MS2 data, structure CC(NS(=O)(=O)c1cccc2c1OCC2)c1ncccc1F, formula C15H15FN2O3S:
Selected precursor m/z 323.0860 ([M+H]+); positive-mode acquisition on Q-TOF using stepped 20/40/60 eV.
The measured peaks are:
{91.0543, 131}; {96.0246, 54};
{98.0401, 24}; {104.0496, 32};
{119.0495, 67}; {124.0562, 999};
{183.0118, 112}; {323.0865, 86}
